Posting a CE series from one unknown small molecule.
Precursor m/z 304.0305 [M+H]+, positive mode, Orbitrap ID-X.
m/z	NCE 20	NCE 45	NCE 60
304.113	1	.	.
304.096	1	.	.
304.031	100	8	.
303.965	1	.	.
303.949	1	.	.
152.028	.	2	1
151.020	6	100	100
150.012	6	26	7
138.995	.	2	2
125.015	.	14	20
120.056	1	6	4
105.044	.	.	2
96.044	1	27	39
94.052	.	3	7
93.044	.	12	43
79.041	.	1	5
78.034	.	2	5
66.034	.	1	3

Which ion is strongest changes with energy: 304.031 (C14H11ClN3OS+) at the low end, 151.020 (C6H5N3S+) at the high end.
Which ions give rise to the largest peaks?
151.020 C6H5N3S+, 150.012 C6H4N3S+, 125.015 C7H6Cl+
Which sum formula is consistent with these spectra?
C14H10ClN3OS
Which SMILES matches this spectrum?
O=C(CSc1nnc2ccccn12)c1ccc(Cl)cc1
